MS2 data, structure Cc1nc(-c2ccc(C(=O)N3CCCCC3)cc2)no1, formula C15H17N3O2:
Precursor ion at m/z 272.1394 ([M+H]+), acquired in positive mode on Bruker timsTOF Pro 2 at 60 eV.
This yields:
75.0237:8 88.0312:50 90.0344:100 102.0344:10 104.0501:8 117.0454:72 118.0292:17 130.0294:8 145.0418:8 146.0242:55 146.0349:7 187.0508:12
